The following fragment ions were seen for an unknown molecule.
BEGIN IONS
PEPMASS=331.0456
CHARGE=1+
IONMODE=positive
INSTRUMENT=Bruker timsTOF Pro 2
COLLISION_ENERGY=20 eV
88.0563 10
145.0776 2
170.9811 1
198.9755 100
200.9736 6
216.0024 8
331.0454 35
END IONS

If [M+H]+ is correct, the neutral compound is 331.0456 - 1.0073 = 330.0383 Da.
Elemental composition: C13H16BrFN2O2, +1.2 ppm, RDBE 6.
The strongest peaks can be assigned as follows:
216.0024 C8H11BrNO+, loss of C5H6FNO
198.9755 C8H8BrO+, loss of C5H9FN2O
88.0563 C4H7FN+, loss of C9H10BrNO2
The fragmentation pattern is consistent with COc1ccc(Br)cc1CNC(=O)C1CC(F)CN1, formula C13H16BrFN2O2.
